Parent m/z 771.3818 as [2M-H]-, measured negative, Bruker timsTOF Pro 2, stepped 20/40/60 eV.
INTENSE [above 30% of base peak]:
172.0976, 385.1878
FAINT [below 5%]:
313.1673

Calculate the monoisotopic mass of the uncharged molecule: 386.1954
Determine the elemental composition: C20H26N4O4
What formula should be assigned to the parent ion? C40H51N8O8-
Assigned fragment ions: 385.1878 C20H25N4O4-; 172.0976 C8H14NO3-
What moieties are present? carboxylic acid, amide, benzene ring
Annotated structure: Cc1ccc(-n2nnc(CC(=O)N(CCC(=O)O)C3CCOCC3)c2C)cc1
